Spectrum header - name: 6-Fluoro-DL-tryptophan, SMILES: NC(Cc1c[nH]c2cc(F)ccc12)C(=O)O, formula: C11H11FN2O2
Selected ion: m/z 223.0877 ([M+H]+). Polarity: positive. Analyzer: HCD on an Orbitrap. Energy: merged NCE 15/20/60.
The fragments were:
Ion m/z:
109.045 115.054 133.045 135.048 136.056 148.056 150.071 160.056 161.064 162.071 164.051 177.082 188.051 206.061 223.088
RA:
0.23 0.06 0.11 0.11 0.40 0.04 0.05 0.05 0.09 0.07 0.58 0.08 0.02 1.00 0.03
